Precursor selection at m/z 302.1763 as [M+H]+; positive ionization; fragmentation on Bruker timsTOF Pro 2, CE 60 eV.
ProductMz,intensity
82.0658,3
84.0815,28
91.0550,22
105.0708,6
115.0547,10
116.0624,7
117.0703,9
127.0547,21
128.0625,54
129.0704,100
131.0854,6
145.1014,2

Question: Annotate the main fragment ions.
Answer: 129.0704 C10H9+, 128.0625 C10H8+, 127.0547 C10H7+, 117.0703 C9H9+, 116.0624 C9H8+, 115.0547 C9H7+, 91.0550 C7H7+, 84.0815 C5H10N+
Question: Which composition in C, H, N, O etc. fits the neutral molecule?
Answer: C18H23NO3
Question: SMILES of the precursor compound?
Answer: C(=O)(O)C1(C)CCN(C(=O)CC2CCc3ccccc3C2)C1
Question: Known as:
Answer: 3-methyl-1-[2-(1,2,3,4-tetrahydronaphthalen-2-yl)acetyl]pyrrolidine-3-carboxylic acid
